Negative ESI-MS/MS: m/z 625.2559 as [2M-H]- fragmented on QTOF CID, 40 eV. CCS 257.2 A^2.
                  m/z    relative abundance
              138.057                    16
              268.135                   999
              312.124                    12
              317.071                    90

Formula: C18H19NO4
Fragments: 268.135 C17H18NO2-
Smiles: Cc1occc1C(=O)N1CCC(C(=O)O)(c2ccccc2)CC1
